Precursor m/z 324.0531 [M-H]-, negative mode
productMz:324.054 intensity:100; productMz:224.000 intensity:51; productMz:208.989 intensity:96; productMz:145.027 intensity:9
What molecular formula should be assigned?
C12H14F3NO4S
Annotate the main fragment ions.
224.000 C7H5F3NO2S-, 208.989 C7H4F3O2S-, 145.027 C7H4F3-
From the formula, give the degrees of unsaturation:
5
What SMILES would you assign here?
CC(C)C(NS(=O)(=O)c1cccc(C(F)(F)F)c1)C(=O)O
Instrument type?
Bruker timsTOF Pro 2
CE:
20 eV
CCS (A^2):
164.5
